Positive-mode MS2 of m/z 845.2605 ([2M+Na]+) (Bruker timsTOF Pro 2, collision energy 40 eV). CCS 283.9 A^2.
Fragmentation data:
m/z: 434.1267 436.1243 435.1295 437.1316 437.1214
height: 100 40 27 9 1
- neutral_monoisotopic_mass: 411.1361
- Molecular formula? C19H23ClFN3O4
- Note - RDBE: 9
